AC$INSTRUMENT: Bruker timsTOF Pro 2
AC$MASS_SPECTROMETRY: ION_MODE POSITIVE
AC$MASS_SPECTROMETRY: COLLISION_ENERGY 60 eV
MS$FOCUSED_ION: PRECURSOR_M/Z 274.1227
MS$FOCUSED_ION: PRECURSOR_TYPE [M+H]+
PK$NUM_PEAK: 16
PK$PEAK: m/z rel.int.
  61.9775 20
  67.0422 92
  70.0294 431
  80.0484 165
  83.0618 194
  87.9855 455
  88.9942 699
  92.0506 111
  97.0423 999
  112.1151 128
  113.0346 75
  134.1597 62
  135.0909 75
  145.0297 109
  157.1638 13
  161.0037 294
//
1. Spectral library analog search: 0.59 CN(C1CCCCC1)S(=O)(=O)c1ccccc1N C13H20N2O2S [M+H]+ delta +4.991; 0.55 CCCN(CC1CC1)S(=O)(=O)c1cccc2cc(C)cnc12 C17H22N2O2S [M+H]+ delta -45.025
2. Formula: C11H19N3O3S
3. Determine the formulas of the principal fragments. 88.9942 C2H3NOS+; 87.9855 C2H2NOS+; 67.0422 C4H5N+
4. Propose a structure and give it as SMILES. Cc1onc(N)c1S(=O)(=O)NC1CCCC1(C)C
